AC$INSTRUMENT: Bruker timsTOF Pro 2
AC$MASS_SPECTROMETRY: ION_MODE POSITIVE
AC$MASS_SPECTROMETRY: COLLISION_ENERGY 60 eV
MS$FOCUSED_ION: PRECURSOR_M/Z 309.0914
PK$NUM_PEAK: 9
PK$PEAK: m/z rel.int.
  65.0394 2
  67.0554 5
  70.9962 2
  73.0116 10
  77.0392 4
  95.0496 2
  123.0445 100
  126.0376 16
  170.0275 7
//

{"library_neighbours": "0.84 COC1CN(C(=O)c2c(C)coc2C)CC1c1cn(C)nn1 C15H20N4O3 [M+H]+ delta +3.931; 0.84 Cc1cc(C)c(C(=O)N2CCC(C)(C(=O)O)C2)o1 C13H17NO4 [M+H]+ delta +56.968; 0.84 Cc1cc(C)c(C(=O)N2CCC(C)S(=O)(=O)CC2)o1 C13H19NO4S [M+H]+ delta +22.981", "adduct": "[M+H]+", "formula": "C14H16N2O4S", "precursor_ion": "C14H17N2O4S+", "rdbe": "8", "name": "2-{1-[(3,5-dimethylfuran-2-yl)formamido]ethyl}-4-methyl-1,3-thiazole-5-carboxylic acid", "smiles": "Cc1cc(C)c(C(=O)NC(C)c2nc(C)c(C(=O)O)s2)o1"}
